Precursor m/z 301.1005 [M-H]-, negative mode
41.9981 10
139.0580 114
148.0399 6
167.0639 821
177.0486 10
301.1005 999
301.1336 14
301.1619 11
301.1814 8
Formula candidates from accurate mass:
C11H18F4N2OS (+0.6 ppm), C9H15FN8OS (+1.4 ppm), C16H18N2O2S (-3.7 ppm), C7H20FN6O2PS (-4.1 ppm); 24 CHNOPSFCl formulas within 5 ppm
Which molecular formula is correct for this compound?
C16H18N2O2S
Which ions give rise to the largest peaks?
167.0639 C8H11N2S-
Annotation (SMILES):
CCc1ccc(C(C)=NNC(=O)C(O)c2ccccc2)s1
MS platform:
Orbitrap ID-X
Which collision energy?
NCE 20%
